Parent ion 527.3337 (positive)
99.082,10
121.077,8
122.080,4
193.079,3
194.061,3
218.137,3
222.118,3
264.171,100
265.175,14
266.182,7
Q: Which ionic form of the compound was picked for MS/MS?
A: [2M+H]+
Q: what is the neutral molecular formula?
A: C14H21N3O2
Q: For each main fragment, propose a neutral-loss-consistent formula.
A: 264.171 C14H22N3O2+; 121.077 C7H9N2+; 99.082 C6H11O+
Q: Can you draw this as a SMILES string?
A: CC1(C(=O)NC2CCc3[nH]cnc3C2)CCCOC1
Q: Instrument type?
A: Bruker timsTOF Pro 2
Q: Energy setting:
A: 20/40/60 eV combined
Q: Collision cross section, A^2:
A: 229.8
